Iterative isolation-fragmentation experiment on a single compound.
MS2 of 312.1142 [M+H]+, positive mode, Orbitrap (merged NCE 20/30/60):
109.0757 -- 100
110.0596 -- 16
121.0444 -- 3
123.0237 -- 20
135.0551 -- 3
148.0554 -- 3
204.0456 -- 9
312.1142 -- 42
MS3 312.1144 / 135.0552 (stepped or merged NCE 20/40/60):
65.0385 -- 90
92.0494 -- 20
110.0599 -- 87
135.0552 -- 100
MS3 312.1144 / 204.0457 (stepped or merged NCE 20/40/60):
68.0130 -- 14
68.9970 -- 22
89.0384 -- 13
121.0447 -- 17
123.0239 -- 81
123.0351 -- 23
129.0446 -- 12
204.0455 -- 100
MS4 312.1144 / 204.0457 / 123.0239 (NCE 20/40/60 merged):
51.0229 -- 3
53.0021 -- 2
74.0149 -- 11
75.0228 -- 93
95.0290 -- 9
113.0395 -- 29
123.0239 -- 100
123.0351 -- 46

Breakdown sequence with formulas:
C17H15FN3O2+, minus C10H8FNO gives C7H7N2O+
C17H15FN3O2+, minus C6H8N2 gives C11H7FNO2+
1. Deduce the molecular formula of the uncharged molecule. C17H14FN3O2
2. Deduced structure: Cc1cccnc1NC(=O)Cc1cc(-c2ccccc2F)on1
